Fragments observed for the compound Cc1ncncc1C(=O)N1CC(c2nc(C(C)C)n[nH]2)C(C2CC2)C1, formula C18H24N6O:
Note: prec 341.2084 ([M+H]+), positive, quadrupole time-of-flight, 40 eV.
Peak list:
93.045 (17, C5H5N2+), 112.087 (6, C5H10N3+), 121.040 (100, C6H5N2O+), 150.103 (4, C8H12N3+), 192.150 (20, C11H18N3+), 204.150 (5, C12H18N3+), 219.162 (10, C12H19N4+), 221.177 (12, C12H21N4+)
CCS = 183.3
